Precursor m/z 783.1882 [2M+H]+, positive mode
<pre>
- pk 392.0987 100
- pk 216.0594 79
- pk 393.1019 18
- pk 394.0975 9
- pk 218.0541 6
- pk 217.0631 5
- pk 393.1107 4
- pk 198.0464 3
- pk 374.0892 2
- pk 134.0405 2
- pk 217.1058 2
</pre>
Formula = C19H16ClF2N3O2
Smiles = N#Cc1ccc(F)c(CNC(=O)N2CCOC(c3ccc(F)c(Cl)c3)C2)c1
Instrument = Bruker timsTOF Pro 2
Collision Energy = 40 eV
Ccs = 257.7
